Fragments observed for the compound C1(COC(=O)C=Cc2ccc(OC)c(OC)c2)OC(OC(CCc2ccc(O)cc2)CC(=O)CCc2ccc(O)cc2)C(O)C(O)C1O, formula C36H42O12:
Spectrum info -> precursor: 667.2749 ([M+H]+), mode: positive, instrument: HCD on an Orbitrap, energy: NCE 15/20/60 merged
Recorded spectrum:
Big peaks:
191.0705
Mid-size peaks:
148.0521, 163.0756, 353.1233
Small peaks:
105.0700, 107.0492, 132.0572, 133.0650, 160.0521, 176.0471, 335.1128
